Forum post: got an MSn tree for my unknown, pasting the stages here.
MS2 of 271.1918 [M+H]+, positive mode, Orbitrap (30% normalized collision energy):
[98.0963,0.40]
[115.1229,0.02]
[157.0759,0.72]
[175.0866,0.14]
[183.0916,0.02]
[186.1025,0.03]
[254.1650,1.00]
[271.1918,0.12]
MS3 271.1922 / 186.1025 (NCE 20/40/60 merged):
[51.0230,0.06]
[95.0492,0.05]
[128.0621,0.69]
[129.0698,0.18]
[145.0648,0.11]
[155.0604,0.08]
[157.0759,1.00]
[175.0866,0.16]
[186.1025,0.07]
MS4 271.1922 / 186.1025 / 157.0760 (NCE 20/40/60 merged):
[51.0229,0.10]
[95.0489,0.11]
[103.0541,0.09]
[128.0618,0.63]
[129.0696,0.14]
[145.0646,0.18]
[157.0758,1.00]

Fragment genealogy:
C16H23N4+, minus C5H11N gives C11H12N3+, minus CH3N gives C10H9N2+
FORMULA	C16H22N4
SMILES	CC1CC(N)CCN1Cc1cc(-c2ccccc2)n[nH]1
